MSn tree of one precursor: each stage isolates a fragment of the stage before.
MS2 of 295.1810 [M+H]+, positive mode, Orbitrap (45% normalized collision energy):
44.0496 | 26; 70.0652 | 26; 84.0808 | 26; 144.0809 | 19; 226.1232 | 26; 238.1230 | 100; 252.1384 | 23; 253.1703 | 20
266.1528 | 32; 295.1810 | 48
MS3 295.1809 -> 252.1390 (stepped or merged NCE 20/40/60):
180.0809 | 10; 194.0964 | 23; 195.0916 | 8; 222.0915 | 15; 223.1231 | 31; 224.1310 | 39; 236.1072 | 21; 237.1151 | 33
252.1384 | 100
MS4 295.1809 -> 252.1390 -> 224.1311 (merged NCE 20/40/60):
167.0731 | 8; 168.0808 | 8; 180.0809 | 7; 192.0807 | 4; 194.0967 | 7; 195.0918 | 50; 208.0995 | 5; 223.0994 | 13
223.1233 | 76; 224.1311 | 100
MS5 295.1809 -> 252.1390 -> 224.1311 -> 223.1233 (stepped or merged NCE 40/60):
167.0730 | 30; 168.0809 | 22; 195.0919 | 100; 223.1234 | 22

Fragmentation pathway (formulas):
C19H23N2O+ -(C2H5N)-> C17H18NO+
Q: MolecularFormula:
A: C19H22N2O
Q: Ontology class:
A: Eburnan-type alkaloids
Q: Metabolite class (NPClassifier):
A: Alkaloids > Tryptophan alkaloids
Q: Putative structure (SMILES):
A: CCC12CCCN3CCc4c(n(c5ccccc45)C(=O)C1)C32
Q: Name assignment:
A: eburnamonine
Q: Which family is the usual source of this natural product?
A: Apocynaceae
